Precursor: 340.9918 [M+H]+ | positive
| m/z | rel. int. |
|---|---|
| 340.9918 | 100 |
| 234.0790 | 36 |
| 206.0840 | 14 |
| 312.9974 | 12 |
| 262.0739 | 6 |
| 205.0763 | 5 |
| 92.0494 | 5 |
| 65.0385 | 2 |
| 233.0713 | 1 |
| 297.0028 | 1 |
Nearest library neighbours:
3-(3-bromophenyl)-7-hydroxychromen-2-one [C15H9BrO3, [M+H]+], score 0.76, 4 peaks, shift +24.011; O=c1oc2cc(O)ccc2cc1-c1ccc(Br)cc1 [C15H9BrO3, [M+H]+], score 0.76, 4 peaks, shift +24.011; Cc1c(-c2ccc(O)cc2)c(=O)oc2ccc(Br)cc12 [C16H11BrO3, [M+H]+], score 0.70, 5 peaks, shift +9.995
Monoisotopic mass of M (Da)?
339.9847
Elemental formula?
C16H9BrN2O2
Which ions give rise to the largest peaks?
312.9974 C15H10BrN2O+, 262.0739 C16H10N2O2+, 234.0790 C15H10N2O+
Which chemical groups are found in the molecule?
benzene ring, imidazole, aryl bromide
What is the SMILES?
O=c1oc2ccc(Br)cc2cc1-c1nc2ccccc2[nH]1
Instrument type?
Orbitrap ID-X
CE:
merged NCE 20/60
